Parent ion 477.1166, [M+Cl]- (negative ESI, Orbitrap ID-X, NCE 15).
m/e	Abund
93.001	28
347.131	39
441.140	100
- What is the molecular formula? C22H23FN4O3S
- Which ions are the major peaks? 441.140 C22H22FN4O3S-; 347.131 C20H16FN4O-; 93.001 C2H5O2S-
- Neutral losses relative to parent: ClH (hydrogen chloride) to 441.140
- Annotation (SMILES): CCS(=O)(=O)N1CCCc2cc(NC(=O)c3cc(-c4ccc(F)cc4)nn3C)ccc21
